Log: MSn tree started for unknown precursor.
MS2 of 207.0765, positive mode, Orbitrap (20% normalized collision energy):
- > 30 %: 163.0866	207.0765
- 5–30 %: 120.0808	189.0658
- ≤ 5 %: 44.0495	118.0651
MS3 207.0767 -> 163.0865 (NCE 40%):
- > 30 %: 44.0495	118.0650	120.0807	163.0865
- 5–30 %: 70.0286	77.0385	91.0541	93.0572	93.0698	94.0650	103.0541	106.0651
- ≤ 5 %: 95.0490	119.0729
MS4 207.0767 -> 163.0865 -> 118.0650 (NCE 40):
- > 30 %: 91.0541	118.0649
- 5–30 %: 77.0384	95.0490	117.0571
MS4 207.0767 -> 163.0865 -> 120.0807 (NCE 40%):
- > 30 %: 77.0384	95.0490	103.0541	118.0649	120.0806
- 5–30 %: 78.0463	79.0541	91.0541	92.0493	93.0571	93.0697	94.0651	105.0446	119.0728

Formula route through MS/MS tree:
C10H11N2O3+ -(CO2)-> C9H11N2O+ -(CH3NO)-> C8H8N+
C10H11N2O3+ -(CO2)-> C9H11N2O+ -(CHNO)-> C8H10N+
So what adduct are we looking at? [M+H]+. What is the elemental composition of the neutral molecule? C10H10N2O3. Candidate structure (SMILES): C(=O)(O)c1ccc(N2CCNC2=O)cc1.
